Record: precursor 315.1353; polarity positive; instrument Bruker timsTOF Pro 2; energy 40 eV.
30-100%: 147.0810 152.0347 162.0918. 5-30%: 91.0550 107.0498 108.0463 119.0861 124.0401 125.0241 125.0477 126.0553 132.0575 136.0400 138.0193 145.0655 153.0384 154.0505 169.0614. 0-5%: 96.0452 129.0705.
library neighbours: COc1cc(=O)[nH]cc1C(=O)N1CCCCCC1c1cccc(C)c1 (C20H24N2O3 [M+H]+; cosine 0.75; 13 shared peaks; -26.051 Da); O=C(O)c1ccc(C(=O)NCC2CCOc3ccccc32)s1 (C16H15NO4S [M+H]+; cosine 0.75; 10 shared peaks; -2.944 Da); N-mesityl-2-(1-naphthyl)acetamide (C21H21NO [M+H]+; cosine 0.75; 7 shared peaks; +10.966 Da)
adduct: [M+H]+
formula: C17H18N2O4
diagnostic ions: 91.0550 = benzyl/tropylium
smiles: COc1cc(=O)[nH]cc1C(=O)N1CCCC1c1ccc(O)cc1
